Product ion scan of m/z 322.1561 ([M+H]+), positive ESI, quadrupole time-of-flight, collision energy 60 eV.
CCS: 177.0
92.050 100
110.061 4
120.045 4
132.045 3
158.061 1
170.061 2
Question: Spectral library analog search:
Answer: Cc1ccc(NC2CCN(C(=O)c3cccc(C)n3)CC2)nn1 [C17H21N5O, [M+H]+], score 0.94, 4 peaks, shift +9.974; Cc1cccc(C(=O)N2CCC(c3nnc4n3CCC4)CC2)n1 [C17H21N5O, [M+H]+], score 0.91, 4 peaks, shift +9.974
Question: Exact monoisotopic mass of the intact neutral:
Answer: 321.1477
Question: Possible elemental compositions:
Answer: C13H24ClF4NO (+1.8 ppm), C19H19N3O2 (+3.4 ppm), C15H25ClFNO3 (-5.8 ppm), C14H20ClN7 (+6.1 ppm), C12H24FN5S2 (+9.7 ppm); 33 CHNOPSFCl formulas within 10 ppm
Question: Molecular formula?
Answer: C19H19N3O2
Question: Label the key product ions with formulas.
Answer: 120.045 C7H6NO+; 110.061 C6H8NO+; 92.050 C6H6N+
Question: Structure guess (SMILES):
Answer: c1(C2CCCCN2C(=O)c2ccc(C)cn2)nc2ccccc2o1
